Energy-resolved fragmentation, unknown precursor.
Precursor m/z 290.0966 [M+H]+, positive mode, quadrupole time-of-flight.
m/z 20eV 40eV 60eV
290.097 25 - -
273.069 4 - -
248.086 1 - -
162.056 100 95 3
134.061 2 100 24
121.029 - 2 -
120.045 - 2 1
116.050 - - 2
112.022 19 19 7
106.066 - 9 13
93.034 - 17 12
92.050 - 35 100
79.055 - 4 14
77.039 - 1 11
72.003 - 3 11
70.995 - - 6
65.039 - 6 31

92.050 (C6H6N+) becomes the base peak at high energy, while 162.056 (C9H8NO2+) holds that role at low energy.
What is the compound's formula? C14H15N3O2S
Molecular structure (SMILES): CC(=O)Nc1cccc(C(=O)NCc2nc(C)cs2)c1
